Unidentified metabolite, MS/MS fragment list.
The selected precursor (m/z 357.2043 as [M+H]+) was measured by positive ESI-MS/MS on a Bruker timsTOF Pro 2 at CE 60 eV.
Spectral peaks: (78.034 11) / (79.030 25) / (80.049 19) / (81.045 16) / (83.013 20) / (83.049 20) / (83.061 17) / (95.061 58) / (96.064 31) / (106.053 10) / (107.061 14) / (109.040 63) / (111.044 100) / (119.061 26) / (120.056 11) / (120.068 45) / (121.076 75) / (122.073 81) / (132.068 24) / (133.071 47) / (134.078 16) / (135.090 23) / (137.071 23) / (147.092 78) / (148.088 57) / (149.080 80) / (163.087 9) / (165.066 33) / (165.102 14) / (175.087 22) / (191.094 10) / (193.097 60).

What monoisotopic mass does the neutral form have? 356.1961
Suggest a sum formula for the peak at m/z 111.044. C6H7O2+
Which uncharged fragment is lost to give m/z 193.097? C8H12N4
Predicted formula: C18H24N6O2
Does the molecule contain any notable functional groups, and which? amide, aniline nitrogen, piperazine, imidazole, pyrimidine
Structure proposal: C1CN(C(=O)C2CCCOC2c2nccn2C)CCN1c1ncccn1
